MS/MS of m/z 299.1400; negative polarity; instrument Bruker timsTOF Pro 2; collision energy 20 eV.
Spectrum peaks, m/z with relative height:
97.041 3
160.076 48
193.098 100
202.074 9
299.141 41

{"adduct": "[M-H]-", "neutral_mass": "300.1474", "formula": "C17H20N2O3", "rdbe": "9", "groups": "alcohol, urea, benzene ring, furan", "smiles": "CC(NC(=O)NC1C=CC(CO)C1)c1cc2ccccc2o1"}
